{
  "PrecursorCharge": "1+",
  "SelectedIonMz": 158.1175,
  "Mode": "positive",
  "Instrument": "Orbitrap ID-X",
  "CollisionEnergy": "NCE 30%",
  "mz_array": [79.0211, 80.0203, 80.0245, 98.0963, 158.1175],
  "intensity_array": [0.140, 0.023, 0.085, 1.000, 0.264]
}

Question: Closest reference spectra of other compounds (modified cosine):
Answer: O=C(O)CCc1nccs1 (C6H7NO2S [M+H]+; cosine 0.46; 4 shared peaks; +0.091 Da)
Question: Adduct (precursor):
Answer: [M+H]+
Question: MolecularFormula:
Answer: C8H15NO2
Question: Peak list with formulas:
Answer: 98.0963 C6H12N+
Question: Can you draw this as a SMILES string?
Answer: CN1CCCCC1CC(=O)O
